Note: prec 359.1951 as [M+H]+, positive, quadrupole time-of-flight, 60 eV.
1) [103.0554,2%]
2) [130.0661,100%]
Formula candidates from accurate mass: C20H26N2O4 (-4.0 ppm), C17H33ClF2OS (-8.5 ppm), C19H31ClO4 (-9.1 ppm); 53 CHNOPSFCl formulas within 10 ppm. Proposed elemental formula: C20H26N2O4. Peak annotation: 130.0661 C9H8N+. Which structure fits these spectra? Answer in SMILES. CC(=O)N1C=Cc2ccccc2C1CC(=O)NCC(CC(C)C)C(=O)O.
